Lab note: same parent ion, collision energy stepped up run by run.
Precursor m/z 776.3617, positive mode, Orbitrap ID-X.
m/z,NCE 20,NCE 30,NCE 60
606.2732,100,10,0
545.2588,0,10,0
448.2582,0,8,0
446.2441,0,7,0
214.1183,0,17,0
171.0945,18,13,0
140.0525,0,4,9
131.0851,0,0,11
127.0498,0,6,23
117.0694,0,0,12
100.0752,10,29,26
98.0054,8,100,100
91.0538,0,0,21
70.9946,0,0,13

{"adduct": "[M+H]+", "formula": "C40H53N7O5S2", "class": "Amino acids, peptides, and analogues", "name": "Cobicistat", "smiles": "CC(C)c1nc(CN(C)C(=O)NC(CCN2CCOCC2)C(=O)NC(CCC(Cc2ccccc2)NC(=O)OCc2cncs2)Cc2ccccc2)cs1"}
